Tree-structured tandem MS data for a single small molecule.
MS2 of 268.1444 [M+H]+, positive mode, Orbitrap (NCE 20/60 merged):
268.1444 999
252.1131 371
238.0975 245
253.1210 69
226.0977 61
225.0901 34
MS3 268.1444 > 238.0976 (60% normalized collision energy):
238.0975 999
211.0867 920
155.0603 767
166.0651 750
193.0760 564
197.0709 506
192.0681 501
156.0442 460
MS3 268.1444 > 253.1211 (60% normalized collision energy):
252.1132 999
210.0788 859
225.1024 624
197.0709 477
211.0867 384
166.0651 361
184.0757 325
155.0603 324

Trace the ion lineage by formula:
C16H18N3O+ -(C2H6)-> C14H12N3O+
C16H18N3O+ -(CH3)-> C15H15N3O+
1. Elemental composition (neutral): C16H17N3O
2. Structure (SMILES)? CC(C)c1cc(-c2cncn2C)c2cccc(O)c2n1
